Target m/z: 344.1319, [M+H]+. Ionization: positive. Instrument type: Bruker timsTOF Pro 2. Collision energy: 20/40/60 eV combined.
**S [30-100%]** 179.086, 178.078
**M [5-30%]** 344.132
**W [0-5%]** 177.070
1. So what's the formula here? C19H21NO3S
2. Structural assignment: CCCS(=O)(=O)CC(=O)N1Cc2ccccc2-c2ccccc2C1
